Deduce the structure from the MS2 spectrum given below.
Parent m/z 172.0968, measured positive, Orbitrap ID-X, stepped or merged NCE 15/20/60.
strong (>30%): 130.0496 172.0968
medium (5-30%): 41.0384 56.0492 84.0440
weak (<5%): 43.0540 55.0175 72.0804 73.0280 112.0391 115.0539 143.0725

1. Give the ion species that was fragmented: [M+H]+
2. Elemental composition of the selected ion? C8H14NO3+
3. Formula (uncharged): C8H13NO3
4. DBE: 3
5. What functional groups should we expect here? carboxylic acid; lactam
6. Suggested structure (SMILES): O=C1CC(C(=O)O)CN1C(C)C
